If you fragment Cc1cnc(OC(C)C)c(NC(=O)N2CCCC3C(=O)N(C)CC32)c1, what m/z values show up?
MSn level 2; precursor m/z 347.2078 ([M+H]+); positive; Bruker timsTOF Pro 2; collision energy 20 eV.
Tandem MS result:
above 30% of base peak	155.1185,151.0507
5-30%	181.0977
below 5%	347.2084,305.1612
Ion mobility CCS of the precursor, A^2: 192.3
